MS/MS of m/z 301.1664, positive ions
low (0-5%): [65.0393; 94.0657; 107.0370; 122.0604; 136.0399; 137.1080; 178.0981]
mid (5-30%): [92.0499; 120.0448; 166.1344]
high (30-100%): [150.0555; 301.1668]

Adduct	[M+H]+
Neutral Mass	300.1586
Formula	C16H20N4O2
Fragments	150.0555 C8H8NO2+; 120.0448 C7H6NO+; 92.0499 C6H6N+
Groups	amide, methoxy, pyridine, piperidine, imidazole
Name	3-[3-(1H-imidazol-2-yl)piperidine-1-carbonyl]-2-methoxy-6-methylpyridine
Smiles	COc1nc(C)ccc1C(=O)N1CCCC(c2ncc[nH]2)C1
Instrument	Bruker timsTOF Pro 2
Collision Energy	stepped 20/40/60 eV
Ccs	171.3
